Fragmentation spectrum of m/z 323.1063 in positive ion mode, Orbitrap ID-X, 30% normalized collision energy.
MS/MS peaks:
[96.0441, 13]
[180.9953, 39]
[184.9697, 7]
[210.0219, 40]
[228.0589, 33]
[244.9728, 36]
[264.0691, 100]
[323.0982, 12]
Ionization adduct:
[M+H]+
Neutral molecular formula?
C15H18N2O4S
Lost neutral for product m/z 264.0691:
C2H5NO
Calculate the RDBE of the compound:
8
What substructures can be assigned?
amide, sulfonamide, benzene ring, piperidine, furan
Annotated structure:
CNC(=O)C1CCCN(S(=O)(=O)c2cccc3ccoc23)C1
